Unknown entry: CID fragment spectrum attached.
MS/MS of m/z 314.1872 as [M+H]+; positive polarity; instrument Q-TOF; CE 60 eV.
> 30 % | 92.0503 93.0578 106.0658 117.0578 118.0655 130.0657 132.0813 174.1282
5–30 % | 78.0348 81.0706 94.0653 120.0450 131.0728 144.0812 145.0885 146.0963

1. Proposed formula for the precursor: C18H24N3O2+
2. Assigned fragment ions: 174.1282 C12H16N+, 118.0655 C8H8N+, 106.0658 C7H8N+, 93.0578 C6H7N+, 92.0503 C6H6N+
3. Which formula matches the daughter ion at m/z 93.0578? C6H7N+
4. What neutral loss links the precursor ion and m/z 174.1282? C6H8N2O2
5. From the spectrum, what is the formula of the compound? C18H23N3O2
6. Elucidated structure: c1ccc(C(C(=O)NCc2cc(C)on2)C2CCCCC2)cn1
